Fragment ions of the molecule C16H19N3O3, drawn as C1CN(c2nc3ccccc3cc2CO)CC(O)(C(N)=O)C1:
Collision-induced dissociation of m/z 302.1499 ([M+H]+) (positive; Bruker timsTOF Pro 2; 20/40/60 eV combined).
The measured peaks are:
over 30%:
302.150 142.066 171.092 284.140 239.118 115.055 241.133
5 to 30%:
159.092
CCS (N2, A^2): 166.4
